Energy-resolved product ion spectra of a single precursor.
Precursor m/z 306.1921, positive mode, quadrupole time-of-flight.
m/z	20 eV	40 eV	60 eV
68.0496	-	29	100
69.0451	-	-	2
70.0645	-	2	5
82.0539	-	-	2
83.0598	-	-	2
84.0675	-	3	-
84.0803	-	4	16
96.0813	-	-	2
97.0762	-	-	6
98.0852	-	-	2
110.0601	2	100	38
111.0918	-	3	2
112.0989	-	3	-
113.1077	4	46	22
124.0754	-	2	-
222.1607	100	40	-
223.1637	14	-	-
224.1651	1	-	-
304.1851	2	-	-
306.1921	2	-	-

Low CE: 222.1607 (C12H20N3O+) most intense. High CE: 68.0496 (C4H6N+) most intense.
adduct	[M+H]+
formula	C15H23N5O2
smiles	Cc1nnc(C(C)N2CCN(Cc3c(C)noc3C)CC2)o1
